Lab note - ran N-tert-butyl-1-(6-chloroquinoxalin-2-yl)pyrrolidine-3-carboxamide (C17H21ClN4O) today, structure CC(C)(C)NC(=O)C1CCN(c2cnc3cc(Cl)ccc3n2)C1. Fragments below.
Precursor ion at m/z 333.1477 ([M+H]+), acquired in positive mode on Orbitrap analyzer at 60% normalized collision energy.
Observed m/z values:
[57.0696, 41] "C4H9+"
[165.0212, 7] "C8H6ClN2+"
[181.0161, 11]
[207.0789, 11] "C13H9N3+"
[215.0370, 17] "C12H8ClN2+"
[232.0636, 44] "C12H11ClN3+"
[242.0478, 91] "C13H9ClN3+"
[260.0584, 100] "C13H11ClN3O+"
